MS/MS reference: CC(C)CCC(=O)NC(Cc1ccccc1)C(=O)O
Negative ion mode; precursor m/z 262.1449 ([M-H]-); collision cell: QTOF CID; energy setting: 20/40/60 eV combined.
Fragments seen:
262.1455 55
164.0721 100
147.0451 27
126.0928 9
114.0929 20
103.0553 13
91.0554 13
